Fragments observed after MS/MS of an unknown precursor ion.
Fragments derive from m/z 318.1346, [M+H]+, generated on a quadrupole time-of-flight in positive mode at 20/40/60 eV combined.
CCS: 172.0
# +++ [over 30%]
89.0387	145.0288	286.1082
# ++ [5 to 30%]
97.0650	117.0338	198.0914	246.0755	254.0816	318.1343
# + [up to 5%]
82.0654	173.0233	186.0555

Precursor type [M+H]+; M(neutral) = 318.1346 - 1.0073 = 317.1273 Da.
Exam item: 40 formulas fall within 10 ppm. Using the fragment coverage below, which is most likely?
C10H19N7O3S +1.0 ppm, 68%
C17H19NO5 +3.2 ppm, 93%
C15H21F2NO2S +3.8 ppm, 73%
C15H16FN5O2 -4.7 ppm, 64%
With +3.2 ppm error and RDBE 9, C17H19NO5 fits the fragments better than the alternatives.
Product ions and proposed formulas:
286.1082 C16H16NO4+, loss of methanol (CH4O)
254.0816 C15H12NO3+, loss of C2H8O2
246.0755 C13H12NO4+, loss of C4H8O
198.0914 C13H12NO+, loss of C4H8O4
145.0288 C9H5O2+, loss of C8H15NO3
117.0338 C8H5O+, loss of C9H15NO4
97.0650 C6H9O+, loss of C11H11NO4
Each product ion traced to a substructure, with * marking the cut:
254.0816 *CC1CC(*)CN1C(=O)c1cc2ccccc2c(=O)o1
145.0288 *c1cc2ccccc2c(=O)o1
Formula C17H19NO5 - structure COCC1CC(OC)CN1C(=O)c1cc2ccccc2c(=O)o1.
